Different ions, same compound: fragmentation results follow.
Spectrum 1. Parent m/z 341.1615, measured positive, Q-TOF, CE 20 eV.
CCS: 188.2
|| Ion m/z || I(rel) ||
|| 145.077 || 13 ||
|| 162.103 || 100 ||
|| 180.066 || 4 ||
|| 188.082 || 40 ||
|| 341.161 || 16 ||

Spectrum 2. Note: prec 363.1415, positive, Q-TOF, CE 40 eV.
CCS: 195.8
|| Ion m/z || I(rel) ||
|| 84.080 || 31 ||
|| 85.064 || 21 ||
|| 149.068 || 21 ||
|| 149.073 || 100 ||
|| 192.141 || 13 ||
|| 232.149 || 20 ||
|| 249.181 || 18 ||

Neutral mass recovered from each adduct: 340.1542 from 341.1615 as [M+H]+; 340.1523 from 363.1415 as [M+Na]+.
Formula	C18H20N4O3
Fragments	from the [M+Na]+ precursor, 149.073 C8H9N2O+
Smiles	COC(=O)c1c(C)[nH]c(C(=O)NCc2nc3ccccc3n2C)c1C
